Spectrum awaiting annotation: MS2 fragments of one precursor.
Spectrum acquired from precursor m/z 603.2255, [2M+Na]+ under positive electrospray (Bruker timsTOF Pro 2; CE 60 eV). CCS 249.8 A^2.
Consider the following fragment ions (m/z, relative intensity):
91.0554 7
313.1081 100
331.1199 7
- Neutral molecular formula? C14H15FN4O2
- Give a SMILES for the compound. Cn1ncc(C(=O)N2CCOC(c3ccccc3F)C2)n1
